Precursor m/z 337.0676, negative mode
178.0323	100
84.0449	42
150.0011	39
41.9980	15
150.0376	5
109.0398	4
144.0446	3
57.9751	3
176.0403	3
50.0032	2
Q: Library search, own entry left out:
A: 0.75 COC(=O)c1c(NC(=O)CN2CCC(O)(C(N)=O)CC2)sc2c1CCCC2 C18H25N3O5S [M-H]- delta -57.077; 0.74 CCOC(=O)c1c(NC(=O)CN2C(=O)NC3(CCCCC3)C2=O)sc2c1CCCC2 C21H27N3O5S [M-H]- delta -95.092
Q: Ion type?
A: [M-H]-
Q: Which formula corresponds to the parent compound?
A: C15H18N2O3S2
Q: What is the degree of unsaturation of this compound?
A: 8
Q: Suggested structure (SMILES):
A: COC(=O)c1c(NC(=S)NC(=O)C2CC2)sc2c1CCCC2
Q: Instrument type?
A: Orbitrap ID-X
Q: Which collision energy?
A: NCE 60
